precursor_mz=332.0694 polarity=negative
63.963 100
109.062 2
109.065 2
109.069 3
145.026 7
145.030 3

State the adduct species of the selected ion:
[M-H]-
Formula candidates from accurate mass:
C12H17Cl2N5O2 (+2.2 ppm), C13H14F3N3O2S (+2.4 ppm), C9H17ClFN3O7 (+8.3 ppm); 83 CHNOPSFCl formulas within 10 ppm
What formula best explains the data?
C13H14F3N3O2S
Unsaturation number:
7
Annotated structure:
Cc1cc(NS(=O)(=O)Cc2ccccc2C(F)(F)F)n(C)n1
Which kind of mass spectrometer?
Bruker timsTOF Pro 2
Collision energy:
60 eV
CCS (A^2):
167.3
